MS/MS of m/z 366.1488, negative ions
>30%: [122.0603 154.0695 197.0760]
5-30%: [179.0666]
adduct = [M+HCOO]-
neutral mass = 321.1511
formula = C16H23N3O2S
fragments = 197.0760 C9H13N2OS-, 179.0666 C9H11N2S-, 154.0695 C8H12NS-, 122.0603 C7H8NO-
smiles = CC(CNC(=O)NC1CC(=O)N(C2CC2)C1)Cc1cccs1
name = 3-(1-cyclopropyl-5-oxopyrrolidin-3-yl)-1-[2-methyl-3-(thiophen-2-yl)propyl]urea
instrument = Bruker timsTOF Pro 2
collision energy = 40 eV
ccs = 193.8
